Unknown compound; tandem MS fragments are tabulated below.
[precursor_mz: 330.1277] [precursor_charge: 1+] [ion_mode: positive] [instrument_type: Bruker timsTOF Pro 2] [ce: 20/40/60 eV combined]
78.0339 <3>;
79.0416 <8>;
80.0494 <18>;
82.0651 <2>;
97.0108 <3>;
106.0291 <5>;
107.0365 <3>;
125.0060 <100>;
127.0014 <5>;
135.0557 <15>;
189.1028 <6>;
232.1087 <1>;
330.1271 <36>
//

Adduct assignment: [M+H]+. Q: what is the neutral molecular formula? C17H19N3O2S. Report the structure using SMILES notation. Cc1ccc(C(=O)NC2CCN(C(=O)c3ccncc3)CC2)s1.
